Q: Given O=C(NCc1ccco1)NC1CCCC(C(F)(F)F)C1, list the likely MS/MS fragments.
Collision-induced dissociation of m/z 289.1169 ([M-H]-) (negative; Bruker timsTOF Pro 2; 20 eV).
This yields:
96.046 (100, C5H6NO-), 139.050 (21, C4H6F3N2-), 221.117 (3), 269.111 (25, C13H15F2N2O2-), 289.117 (10, C13H16F3N2O2-)
